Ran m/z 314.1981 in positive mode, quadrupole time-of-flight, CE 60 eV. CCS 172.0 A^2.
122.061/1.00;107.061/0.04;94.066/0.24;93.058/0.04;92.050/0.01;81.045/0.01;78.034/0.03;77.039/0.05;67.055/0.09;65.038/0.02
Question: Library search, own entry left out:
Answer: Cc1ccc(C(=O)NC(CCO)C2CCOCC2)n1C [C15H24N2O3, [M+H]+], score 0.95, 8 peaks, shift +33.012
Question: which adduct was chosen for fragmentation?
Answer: [M+H]+
Question: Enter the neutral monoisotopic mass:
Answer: 313.1903
Question: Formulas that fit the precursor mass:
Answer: C17H23N5O (+1.8 ppm), C13H29ClFN3O2 (-7.7 ppm), C11H28ClN5O3 (+8.8 ppm), C14H27N5OS (-9.0 ppm); 17 CHNOPSFCl formulas within 10 ppm
Question: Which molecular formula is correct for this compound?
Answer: C17H23N5O
Question: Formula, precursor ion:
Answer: C17H24N5O+
Question: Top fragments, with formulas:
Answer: 122.061 C7H8NO+; 107.061 C6H7N2+; 94.066 C6H8N+; 93.058 C6H7N+; 77.039 C6H5+; 67.055 C5H7+
Question: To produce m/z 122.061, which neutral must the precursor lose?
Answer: C10H16N4
Question: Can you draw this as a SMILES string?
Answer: Cc1ccc(C(=O)N2CCC(N(C)Cc3ncccn3)C2)n1C
